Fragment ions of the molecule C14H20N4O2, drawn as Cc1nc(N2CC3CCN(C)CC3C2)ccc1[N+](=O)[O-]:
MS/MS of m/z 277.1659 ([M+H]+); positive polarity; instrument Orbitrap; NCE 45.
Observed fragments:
strong (>30%): 44.050 [C2H6N+] 58.065 [C3H8N+] 110.096 [C7H12N+] 124.112 [C8H14N+] 166.061 [C7H8N3O2+] 231.173 [C14H21N3+] 232.108 [C12H14N3O2+] 277.166 [C14H21N4O2+]
